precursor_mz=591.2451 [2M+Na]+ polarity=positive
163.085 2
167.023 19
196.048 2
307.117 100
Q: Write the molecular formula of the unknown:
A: C15H16N4O2
Q: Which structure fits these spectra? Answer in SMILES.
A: O=C(c1cccc2cn[nH]c12)N1CC(N2CCCC2=O)C1
Q: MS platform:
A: Bruker timsTOF Pro 2
Q: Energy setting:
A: 60 eV
Q: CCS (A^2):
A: 220.0
